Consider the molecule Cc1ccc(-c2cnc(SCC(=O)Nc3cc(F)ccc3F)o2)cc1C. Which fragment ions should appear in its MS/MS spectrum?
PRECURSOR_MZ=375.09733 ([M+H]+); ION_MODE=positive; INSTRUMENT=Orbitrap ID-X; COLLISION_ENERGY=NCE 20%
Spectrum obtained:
Mass, Abundance, label
131.08556, 6.8, 
186.09135, 100.0, 
236.09517, 2.7, 
246.05826, 14.3, C13H12NO2S+
375.09756, 22.7, C19H17F2N2O2S+
